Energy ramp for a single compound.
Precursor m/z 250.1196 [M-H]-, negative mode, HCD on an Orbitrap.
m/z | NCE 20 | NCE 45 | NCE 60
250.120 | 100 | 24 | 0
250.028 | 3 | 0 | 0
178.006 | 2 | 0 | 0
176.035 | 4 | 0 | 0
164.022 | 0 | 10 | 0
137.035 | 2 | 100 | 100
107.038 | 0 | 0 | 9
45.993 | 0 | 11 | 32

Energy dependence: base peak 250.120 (C12H16N3O3-) at low CE -> 137.035 (C6H5N2O2-) at high CE.
Formula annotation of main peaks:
137.035 C6H5N2O2-; 45.993 NO2-
Which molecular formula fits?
C12H17N3O3
What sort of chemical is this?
Organic acids and derivatives > Carboxylic acids and derivatives
Proposed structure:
CC(C)CC(N)C(=O)Nc1ccc([N+](=O)[O-])cc1
